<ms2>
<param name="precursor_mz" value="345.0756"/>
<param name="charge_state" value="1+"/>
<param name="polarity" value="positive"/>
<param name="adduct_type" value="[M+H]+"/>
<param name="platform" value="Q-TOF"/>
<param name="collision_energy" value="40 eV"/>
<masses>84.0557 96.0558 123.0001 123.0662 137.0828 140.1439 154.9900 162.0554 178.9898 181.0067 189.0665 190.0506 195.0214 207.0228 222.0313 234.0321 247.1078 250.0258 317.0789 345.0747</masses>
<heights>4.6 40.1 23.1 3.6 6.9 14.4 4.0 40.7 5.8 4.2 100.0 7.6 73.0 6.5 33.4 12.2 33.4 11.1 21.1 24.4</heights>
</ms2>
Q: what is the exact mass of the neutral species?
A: 344.0676
Q: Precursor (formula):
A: C16H14ClN4O3+
Q: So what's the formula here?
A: C16H13ClN4O3
Q: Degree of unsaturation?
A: 12
Q: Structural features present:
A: amide; benzene ring; aryl chloride
Q: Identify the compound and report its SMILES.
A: Cc1nnc2n1CCN(C(=O)c1cc(=O)c3cc(Cl)ccc3o1)C2
Q: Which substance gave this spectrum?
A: 6-chloro-2-{3-methyl-5H,6H,7H,8H-[1,2,4]triazolo[4,3-a]pyrazine-7-carbonyl}-4H-chromen-4-one
